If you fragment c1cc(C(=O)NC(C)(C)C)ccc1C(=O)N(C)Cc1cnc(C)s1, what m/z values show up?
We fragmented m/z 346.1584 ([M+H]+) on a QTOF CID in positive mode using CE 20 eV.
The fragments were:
112.022/0.04 [C5H6NS+]
148.040/0.07 [C8H6NO2+]
179.081/0.03 [C9H11N2O2+]
191.082/0.08 [C10H11N2O2+]
273.070/0.40 [C14H13N2O2S+]
275.068/0.03
290.097/1.00 [C14H16N3O2S+]
292.094/0.06
346.159/0.38 [C18H24N3O2S+]
CCS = 186.0
